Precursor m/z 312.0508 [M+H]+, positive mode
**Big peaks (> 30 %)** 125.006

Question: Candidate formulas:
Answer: C9H6F5N5O2 (-2.1 ppm), C14H11F2NO3S (+2.4 ppm), C9H12ClF2N5OS (+5.2 ppm), C13H14Cl2F3N (-6.5 ppm); 70 CHNOPSFCl formulas within 10 ppm
Question: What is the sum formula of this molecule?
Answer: C14H11F2NO3S
Question: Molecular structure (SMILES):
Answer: Cc1cscc1C(=O)NC(C(=O)O)c1cc(F)ccc1F
Question: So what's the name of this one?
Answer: 2-(2,5-difluorophenyl)-2-[(4-methylthiophen-3-yl)formamido]acetic acid
Question: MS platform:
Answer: Bruker timsTOF Pro 2
Question: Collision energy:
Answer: 20 eV
Question: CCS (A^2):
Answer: 164.9
